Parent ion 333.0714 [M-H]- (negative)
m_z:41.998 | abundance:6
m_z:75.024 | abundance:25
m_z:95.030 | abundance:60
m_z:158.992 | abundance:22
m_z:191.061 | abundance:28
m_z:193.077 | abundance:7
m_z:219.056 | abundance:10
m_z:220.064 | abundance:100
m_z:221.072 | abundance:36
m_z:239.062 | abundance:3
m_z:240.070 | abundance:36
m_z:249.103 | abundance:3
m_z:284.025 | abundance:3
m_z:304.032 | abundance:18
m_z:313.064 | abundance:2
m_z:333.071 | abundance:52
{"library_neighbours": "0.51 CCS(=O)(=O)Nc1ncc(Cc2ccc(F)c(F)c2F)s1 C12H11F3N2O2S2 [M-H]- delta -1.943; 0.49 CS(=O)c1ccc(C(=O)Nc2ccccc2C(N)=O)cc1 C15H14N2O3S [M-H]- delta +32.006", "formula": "C16H15FN2O3S", "fragments": "304.032 C14H9FN2O3S-, 284.025 C14H8N2O3S-, 158.992 C6H4FO2S-, 95.030 C6H4F-, 75.024 C6H3-, 41.998 CNO-", "groups": "lactam; aniline nitrogen; sulfonamide; benzene ring; aryl fluoride", "smiles": "CCN1C(=O)Cc2cc(NS(=O)(=O)c3ccccc3F)ccc21", "instrument": "Orbitrap ID-X, MSn scans merged into one pseudo-MS2", "collision_energy": "merged NCE 20/40/45/60"}
